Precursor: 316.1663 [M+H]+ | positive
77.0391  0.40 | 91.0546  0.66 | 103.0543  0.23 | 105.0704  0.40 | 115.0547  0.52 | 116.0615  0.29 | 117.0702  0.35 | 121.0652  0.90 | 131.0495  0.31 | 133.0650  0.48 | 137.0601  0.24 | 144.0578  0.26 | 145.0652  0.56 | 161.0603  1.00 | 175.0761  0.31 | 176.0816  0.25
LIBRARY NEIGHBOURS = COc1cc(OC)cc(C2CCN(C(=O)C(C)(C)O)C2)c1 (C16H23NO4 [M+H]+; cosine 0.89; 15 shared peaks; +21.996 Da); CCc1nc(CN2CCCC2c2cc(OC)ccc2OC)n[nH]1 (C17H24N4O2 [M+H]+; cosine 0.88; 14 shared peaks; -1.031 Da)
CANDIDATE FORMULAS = C17H21N3O3 (+2.3 ppm), C14H28ClF2NS (-2.8 ppm), C14H22F5NO (-9.9 ppm); 34 CHNOPSFCl formulas within 10 ppm
FORMULA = C17H21N3O3
FRAGMENTS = 161.0603 C10H9O2+; 121.0652 C8H9O+; 91.0546 C7H7+
DIAGNOSTIC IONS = 91.0546 = benzyl/tropylium, 77.0391 = phenyl
SMILES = COc1ccc(C2CCCN2c2nc(C3CC3)no2)c(OC)c1
INSTRUMENT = Bruker timsTOF Pro 2
COLLISION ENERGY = 60 eV
CCS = 170.7
